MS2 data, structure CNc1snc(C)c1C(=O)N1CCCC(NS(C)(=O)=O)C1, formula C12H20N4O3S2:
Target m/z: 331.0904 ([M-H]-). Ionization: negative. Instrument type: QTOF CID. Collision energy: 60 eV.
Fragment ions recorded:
[63.963, 5]|[78.974, 69]|[78.986, 10]|[93.997, 100]
[112.009, 5]|[127.033, 7]|[162.046, 14]|[177.070, 53]
